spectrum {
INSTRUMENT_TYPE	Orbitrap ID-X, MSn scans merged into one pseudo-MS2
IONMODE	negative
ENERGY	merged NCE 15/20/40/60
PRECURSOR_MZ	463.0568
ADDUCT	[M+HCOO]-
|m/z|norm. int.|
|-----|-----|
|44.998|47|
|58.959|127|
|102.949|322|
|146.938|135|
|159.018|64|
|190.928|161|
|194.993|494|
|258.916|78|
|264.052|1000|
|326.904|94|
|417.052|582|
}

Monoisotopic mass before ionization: 418.0575. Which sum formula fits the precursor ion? C18H16Cl2F3N4O3-. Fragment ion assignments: 417.052 C17H14Cl2F3N4O-, 159.018 C6H2F3N2-. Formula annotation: C17H15Cl2F3N4O. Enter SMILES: C(=O)(Nc1cccc(Cl)c1)N1CCN(c2ncc(C(F)(F)F)cc2Cl)CC1. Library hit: 4-[3-CHLORO-5-(TRIFLUOROMETHYL)PYRIDIN-2-YL]-N-(3-CHLOROPHENYL)PIPERAZINE-1-CARBOXAMIDE.
